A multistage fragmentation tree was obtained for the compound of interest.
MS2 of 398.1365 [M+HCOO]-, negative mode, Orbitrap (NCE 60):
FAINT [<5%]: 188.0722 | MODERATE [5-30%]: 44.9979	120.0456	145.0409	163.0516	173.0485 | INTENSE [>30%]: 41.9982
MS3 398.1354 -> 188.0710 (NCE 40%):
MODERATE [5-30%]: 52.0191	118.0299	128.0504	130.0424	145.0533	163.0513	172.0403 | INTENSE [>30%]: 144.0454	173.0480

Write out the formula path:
C20H20N3O6- -(C9H10N2O4)-> C11H10NO2-
formula: C19H19N3O4
smiles: O=C1CC(NC(=O)c2cccc(C(N)=O)c2)CN1c1cccc(OC)c1
